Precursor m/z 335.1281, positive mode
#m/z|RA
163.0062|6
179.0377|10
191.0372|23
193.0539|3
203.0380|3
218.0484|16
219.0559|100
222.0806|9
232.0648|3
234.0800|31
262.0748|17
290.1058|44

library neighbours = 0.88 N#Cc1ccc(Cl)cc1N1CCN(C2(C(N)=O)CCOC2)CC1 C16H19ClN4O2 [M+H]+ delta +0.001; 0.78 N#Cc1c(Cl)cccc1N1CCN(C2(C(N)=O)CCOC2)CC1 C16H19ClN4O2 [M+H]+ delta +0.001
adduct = [M+H]+
formula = C16H19ClN4O2
rdbe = 9
groups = amide, tertiary amine, aniline nitrogen, nitrile, benzene ring, piperazine, aryl chloride
smiles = N#Cc1ccc(N2CCN(C3(C(N)=O)CCOC3)CC2)cc1Cl
instrument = Bruker timsTOF Pro 2
collision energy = 40 eV
